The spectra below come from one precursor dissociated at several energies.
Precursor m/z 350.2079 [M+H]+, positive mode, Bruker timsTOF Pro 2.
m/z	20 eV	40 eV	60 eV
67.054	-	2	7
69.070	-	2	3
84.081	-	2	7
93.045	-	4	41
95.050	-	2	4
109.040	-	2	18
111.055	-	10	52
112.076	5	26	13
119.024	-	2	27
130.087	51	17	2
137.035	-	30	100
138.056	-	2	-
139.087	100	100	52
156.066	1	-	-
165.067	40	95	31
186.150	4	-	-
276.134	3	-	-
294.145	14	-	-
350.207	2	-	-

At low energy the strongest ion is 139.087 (C7H11N2O+), but at high energy 137.035 (C6H5N2O2+) outgrows it.
From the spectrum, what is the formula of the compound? C18H27N3O4. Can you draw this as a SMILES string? CCn1cccc(NC(=O)NC2CCCC2C(=O)OC(C)(C)C)c1=O. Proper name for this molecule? rac-tert-butyl (1R,2S)-2-{[(1-ethyl-2-oxo-1,2-dihydropyridin-3-yl)carbamoyl]amino}cyclopentane-1-carboxylate.
